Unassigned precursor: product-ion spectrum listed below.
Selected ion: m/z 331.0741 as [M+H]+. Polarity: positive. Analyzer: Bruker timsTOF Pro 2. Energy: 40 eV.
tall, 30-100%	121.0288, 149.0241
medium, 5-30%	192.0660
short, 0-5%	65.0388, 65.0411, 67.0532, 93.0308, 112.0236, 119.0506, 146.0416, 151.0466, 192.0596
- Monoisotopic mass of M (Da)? 330.0674
- Precursor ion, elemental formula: C16H15N2O4S+
- Determine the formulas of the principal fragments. 192.0660 C10H10NO3+; 149.0241 C8H5O3+; 121.0288 C7H5O2+
- Which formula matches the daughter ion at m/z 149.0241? C8H5O3+
- Which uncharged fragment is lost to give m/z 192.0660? C6H5NOS
- Neutral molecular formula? C16H14N2O4S
- How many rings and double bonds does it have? 11
- Substructures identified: carboxylic acid, amide, lactam, benzene ring, piperazine, thiophene
- Output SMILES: O=C(O)c1ccc(C(=O)N2CCNC(=O)C2c2cccs2)cc1
- Chemical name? 4-[3-oxo-2-(thiophen-2-yl)piperazine-1-carbonyl]benzoic acid
